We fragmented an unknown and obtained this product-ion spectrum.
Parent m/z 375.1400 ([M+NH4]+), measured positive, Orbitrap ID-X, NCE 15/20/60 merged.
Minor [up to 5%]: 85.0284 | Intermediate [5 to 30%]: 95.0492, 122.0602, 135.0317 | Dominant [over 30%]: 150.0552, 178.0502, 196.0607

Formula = C15H19NO9
Smiles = COc1ccc2c(c1)OC(OC1OC(CO)C(O)C(O)C1O)C(=O)N2
Name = (2S,3R,4S,5S,6R)-2-[[(2R)-3-hydroxy-7-methoxy-2H-1,4-benzoxazin-2-yl]oxy]-6-(hydroxymethyl)oxane-3,4,5-triol
Main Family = Poaceae
